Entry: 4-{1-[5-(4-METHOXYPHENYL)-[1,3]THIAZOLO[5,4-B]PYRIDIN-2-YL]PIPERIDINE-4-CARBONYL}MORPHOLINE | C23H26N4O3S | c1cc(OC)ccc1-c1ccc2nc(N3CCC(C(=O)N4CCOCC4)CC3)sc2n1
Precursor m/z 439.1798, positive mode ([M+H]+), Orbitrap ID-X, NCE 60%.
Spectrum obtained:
strong (>30%): 270.0694 [C14H12N3OS+] 324.1162 [C18H18N3OS+]
medium (5-30%): 88.0752 [C4H10NO+] 182.1174 [C10H16NO2+] 296.0850 [C16H14N3OS+] 352.1108 [C19H18N3O2S+] 439.1792 [C23H27N4O3S+]
weak (<5%): 114.0545 [C5H8NO2+] 243.0582 [C13H11N2OS+] 309.0928 323.1082 424.1559 [C22H24N4O3S+]
